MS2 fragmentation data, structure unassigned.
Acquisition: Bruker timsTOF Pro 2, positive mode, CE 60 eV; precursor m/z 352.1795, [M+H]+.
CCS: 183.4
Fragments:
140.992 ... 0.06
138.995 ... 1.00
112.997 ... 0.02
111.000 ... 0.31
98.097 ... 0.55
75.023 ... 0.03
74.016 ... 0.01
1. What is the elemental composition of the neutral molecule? C18H26ClN3O2
2. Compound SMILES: CC(C)C(NC(=O)c1ccccc1Cl)C(=O)N1CCC(CN)CC1
